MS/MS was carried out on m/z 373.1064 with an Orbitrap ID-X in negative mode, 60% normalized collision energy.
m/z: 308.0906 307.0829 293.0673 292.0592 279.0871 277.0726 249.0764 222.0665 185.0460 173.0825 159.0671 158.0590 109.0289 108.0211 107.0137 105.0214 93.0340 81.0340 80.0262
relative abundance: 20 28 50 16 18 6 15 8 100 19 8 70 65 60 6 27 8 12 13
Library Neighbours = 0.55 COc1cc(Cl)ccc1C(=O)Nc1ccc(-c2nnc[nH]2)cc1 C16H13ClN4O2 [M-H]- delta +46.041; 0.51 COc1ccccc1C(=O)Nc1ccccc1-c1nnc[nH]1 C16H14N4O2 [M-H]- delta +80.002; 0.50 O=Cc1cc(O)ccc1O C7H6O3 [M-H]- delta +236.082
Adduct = [M+Cl]-
Neutral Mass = 338.1379
Formula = C18H18N4O3
Groups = amide, methoxy, benzene ring
Smiles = CCOc1ccc(C(=O)Nc2cccc(-c3ncn[nH]3)c2)cc1OC
